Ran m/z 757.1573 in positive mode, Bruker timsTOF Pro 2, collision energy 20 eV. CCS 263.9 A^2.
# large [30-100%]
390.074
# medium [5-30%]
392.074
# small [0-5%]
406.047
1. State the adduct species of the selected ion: [2M+Na]+
2. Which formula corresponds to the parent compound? C15H17N3O6S
